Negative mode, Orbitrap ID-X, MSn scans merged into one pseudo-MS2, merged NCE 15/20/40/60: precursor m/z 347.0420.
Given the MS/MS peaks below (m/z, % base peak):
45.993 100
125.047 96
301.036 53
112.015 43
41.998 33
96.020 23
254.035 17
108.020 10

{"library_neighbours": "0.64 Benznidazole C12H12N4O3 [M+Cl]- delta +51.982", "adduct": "[M+HCOO]-", "candidate_formulas": "C8H7F5N4O3 (-0.1 ppm), C12H10F3N2O2P (+2.0 ppm), C15H10O7 (+3.8 ppm); 36 CHNOPSFCl formulas within 5 ppm", "formula": "C8H7F5N4O3", "fragments": "301.036 C8H6F5N4O3-, 125.047 C4H5N4O-, 45.993 NO2-", "smiles": "O=C(Cn1ccnc1[N+](=O)[O-])NCC(F)(F)C(F)(F)F", "name": "EF-5"}
